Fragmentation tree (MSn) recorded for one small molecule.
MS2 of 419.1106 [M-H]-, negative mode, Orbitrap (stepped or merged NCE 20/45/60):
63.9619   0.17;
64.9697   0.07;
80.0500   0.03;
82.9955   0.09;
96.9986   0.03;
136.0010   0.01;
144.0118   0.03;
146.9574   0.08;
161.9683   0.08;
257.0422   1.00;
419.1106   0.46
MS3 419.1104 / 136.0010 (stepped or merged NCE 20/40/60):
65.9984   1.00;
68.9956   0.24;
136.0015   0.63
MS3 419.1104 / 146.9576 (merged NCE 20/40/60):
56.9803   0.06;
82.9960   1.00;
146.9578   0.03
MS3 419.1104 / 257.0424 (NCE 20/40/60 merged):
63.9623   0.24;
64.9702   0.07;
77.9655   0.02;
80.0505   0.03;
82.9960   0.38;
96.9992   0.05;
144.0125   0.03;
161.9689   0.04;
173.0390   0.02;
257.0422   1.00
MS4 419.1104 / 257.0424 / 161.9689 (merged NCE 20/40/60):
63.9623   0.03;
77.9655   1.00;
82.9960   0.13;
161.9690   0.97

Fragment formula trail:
C20H23N2O4S2-, minus C16H20N2O2 gives C4H3O2S2-
C20H23N2O4S2-, minus C10H10O2 gives C10H13N2O2S2-, minus C6H9N gives C4H4NO2S2-
Molecular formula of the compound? C20H24N2O4S2. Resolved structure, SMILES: CCOc1ccc(CC(=O)N2CC3CC2CC3NS(=O)(=O)c2cccs2)cc1.
